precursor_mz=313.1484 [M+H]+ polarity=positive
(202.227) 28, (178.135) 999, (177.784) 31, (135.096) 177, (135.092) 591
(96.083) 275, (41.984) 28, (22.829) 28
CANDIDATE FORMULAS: C17H20N4S (+0.8 ppm), C12H26FN2O2PS (-8.1 ppm), C13H22F2O6 (+8.6 ppm); 34 CHNOPSFCl formulas within 10 ppm
FORMULA: C17H20N4S
SMILES: s1c(CN2CCC(Cc3c[nH]cn3)CC2)nc2ccccc12
INSTRUMENT: Bruker timsTOF Pro 2
COLLISION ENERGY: 40 eV
CCS: 167.9
